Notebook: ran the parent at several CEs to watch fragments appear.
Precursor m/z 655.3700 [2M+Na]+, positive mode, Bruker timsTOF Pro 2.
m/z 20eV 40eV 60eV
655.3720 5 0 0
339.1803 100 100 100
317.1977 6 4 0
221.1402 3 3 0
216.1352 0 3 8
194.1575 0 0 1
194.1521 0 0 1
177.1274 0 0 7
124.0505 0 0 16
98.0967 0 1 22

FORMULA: C17H24N4O2
NAME: 2-(5-ethylfuran-2-yl)-4-methyl-N-(1-methyl-1H-pyrazol-4-yl)piperidine-1-carboxamide
SMILES: CCc1ccc(C2CC(C)CCN2C(=O)Nc2cnn(C)c2)o1
